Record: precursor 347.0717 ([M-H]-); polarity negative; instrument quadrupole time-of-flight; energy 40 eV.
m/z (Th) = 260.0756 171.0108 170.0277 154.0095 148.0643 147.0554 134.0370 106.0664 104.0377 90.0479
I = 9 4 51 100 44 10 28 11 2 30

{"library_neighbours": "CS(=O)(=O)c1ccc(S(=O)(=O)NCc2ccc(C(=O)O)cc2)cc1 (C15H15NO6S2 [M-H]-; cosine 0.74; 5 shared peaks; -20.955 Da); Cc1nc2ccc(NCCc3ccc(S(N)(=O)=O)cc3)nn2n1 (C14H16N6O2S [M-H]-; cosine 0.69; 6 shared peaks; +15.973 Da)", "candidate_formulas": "C11H15Cl2FN8 (+2.6 ppm), C16H16N2O5S (+2.8 ppm), C12H9F5N6O (+9.1 ppm); 112 CHNOPSFCl formulas within 10 ppm", "formula": "C16H16N2O5S", "fragments": "170.0277 C7H8NO2S-; 154.0095 C7H6O2S-; 148.0643 C8H8N2O-; 134.0370 C8H6O2-; 90.0479 C7H6-", "smiles": "Cc1cc(S(=O)(=O)N(C)c2ccc(C(N)=O)cc2)ccc1C(=O)O"}
